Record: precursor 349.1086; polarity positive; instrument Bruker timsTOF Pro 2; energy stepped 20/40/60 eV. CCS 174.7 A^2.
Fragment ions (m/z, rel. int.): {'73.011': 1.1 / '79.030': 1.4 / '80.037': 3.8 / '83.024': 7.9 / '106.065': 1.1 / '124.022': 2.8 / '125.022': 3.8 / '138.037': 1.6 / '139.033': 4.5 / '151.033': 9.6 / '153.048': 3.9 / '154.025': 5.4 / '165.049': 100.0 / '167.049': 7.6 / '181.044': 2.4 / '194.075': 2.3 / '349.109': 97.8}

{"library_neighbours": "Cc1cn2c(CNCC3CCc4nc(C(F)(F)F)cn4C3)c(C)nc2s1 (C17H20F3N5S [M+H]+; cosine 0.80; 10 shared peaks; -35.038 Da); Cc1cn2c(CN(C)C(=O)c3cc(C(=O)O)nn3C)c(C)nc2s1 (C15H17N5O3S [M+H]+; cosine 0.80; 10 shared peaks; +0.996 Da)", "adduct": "[M+H]+", "neutral_mass": "348.1005", "formula": "C14H16N6O3S", "groups": "amide; nitro; imidazole; pyrazole; thiazole", "smiles": "CN(Cc1c(C)nc2sc(C)cn12)C(=O)c1c([N+](=O)[O-])cnn1C"}
